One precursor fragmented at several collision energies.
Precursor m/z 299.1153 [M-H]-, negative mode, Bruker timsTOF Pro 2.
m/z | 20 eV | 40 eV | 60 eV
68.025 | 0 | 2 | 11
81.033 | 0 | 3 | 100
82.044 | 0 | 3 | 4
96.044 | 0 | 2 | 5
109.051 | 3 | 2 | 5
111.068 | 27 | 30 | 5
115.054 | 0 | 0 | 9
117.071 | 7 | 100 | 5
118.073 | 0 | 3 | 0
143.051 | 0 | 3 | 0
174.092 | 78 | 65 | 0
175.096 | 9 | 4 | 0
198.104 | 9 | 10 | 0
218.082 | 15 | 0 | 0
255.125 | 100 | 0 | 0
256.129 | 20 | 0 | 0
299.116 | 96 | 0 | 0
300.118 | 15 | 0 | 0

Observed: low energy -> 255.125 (C14H15N4O-) base peak; high energy -> 81.033 (C5H5O-) base peak.
Peak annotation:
255.125 C14H15N4O-, 218.082 C12H12NO3-, 174.092 C11H12NO-, 117.071 C9H9-, 111.068 C4H7N4-, 81.033 C5H5O-, 68.025 C2H2N3-
Formula:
C15H16N4O3
Enter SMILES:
CN(Cc1nnc[nH]1)C(=O)C1(C)Cc2ccccc2C(=O)O1
